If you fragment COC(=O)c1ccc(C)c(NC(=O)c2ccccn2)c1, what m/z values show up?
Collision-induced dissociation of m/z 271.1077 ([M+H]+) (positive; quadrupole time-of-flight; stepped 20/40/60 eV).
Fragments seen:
S (30-100%): [253.0978 [C15H13N2O2+],239.0823 [C14H11N2O2+],78.0342 [C5H4N+]]
M (5-30%): [271.1082 [C15H15N2O3+],221.0716 [C14H9N2O+],194.0839 [C13H10N2+],193.0764 [C13H9N2+],106.0297 [C6H4NO+]]
W (0-5%): [211.0866 [C13H11N2O+],192.0691 [C13H8N2+],121.0657 [C8H9O+],89.0389 [C7H5+]]
Collision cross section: 165.3
